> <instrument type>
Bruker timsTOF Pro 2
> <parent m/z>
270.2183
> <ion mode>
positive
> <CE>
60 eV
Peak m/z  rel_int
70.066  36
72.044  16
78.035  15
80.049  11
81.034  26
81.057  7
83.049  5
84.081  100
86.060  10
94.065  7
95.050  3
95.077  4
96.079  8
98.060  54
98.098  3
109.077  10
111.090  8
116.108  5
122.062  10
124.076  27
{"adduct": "[M+H]+", "precursor_ion": "C14H28N3O2+", "fragments": "124.076 C7H10NO+, 98.060 C5H8NO+, 84.081 C5H10N+, 81.034 C5H5O+, 80.049 C5H6N+, 78.035 C5H4N+, 72.044 C3H6NO+, 70.066 C4H8N+", "formula": "C14H27N3O2", "groups": "amide, secondary amine, tertiary amine, morpholine", "smiles": "CNC1CC(C(=O)NCCN2CCOC(C)(C)C2)C1"}
